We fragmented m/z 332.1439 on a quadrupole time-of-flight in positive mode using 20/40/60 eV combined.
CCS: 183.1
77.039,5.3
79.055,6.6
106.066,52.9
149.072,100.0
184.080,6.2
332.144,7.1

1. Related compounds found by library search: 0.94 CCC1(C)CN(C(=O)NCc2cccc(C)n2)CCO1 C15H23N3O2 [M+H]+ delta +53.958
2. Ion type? [M+H]+
3. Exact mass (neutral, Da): 331.1354
4. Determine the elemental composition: C17H21N3O2S
5. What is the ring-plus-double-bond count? 9
6. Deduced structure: Cc1cccc(CNC(=O)N2CC(C)OC(c3ccsc3)C2)n1
